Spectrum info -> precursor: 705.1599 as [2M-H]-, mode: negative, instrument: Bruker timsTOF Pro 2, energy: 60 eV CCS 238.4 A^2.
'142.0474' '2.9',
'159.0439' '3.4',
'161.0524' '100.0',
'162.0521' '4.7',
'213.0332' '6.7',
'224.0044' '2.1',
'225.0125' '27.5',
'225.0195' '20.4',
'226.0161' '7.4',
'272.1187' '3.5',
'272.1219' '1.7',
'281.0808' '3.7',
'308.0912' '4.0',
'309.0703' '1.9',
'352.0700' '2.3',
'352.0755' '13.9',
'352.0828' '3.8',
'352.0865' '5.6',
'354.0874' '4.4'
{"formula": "C15H16FN3O4S", "fragments": "161.0524 C9H6FN2-", "smiles": "O=C(O)C1CCCCN1S(=O)(=O)c1cnn(-c2ccccc2F)c1"}
